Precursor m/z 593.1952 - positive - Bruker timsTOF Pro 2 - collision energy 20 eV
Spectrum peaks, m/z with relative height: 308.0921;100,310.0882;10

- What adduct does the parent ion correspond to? [2M+Na]+
- So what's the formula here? C13H19NO4S
- Precursor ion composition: C26H38N2NaO8S2+
